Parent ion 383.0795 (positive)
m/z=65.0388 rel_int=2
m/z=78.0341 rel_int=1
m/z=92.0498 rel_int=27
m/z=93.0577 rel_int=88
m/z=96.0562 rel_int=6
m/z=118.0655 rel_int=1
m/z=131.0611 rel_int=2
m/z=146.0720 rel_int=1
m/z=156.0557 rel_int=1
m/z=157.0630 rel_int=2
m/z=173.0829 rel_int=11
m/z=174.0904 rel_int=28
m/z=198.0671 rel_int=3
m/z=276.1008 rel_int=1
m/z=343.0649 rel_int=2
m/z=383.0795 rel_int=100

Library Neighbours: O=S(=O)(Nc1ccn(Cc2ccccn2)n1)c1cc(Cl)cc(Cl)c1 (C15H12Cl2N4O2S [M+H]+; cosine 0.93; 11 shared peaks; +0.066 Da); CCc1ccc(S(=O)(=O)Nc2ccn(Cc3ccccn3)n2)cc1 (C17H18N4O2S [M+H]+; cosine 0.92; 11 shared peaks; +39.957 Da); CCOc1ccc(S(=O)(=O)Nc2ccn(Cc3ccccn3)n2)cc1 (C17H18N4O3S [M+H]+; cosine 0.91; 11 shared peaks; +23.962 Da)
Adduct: [M+H]+
Formula: C16H13F3N4O2S
Fragments: 96.0562 C4H6N3+, 92.0498 C6H6N+
Smiles: O=S(=O)(Nc1ccn(Cc2ccccn2)n1)c1ccccc1C(F)(F)F
Instrument: Bruker timsTOF Pro 2
Collision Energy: stepped 20/40/60 eV
Ccs: 173.7
